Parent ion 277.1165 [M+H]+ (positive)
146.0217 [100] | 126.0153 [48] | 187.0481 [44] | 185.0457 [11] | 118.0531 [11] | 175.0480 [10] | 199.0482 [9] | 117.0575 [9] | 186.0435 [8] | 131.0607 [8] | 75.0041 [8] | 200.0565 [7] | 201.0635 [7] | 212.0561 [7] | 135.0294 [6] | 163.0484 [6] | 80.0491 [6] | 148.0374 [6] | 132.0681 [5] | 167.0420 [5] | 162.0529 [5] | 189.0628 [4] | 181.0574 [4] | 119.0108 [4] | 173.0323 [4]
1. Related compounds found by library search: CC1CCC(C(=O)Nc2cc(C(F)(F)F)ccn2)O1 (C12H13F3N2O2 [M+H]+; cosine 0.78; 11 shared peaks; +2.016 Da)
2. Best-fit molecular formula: C12H15F3N2O2
3. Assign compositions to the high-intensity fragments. 187.0481 C8H6F3N2+, 185.0457 C9H6F3N+, 146.0217 C6H3F3N+, 126.0153 C6H2F2N+, 118.0531 C7H6N2+
4. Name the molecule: [(2S,4R)-4-methoxy-1-[4-(trifluoromethyl)pyridin-2-yl]pyrrolidin-2-yl]methanol
5. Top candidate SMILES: COC1CC(CO)N(c2cc(C(F)(F)F)ccn2)C1
6. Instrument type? Bruker timsTOF Pro 2
7. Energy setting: 60 eV
8. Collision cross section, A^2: 156.4
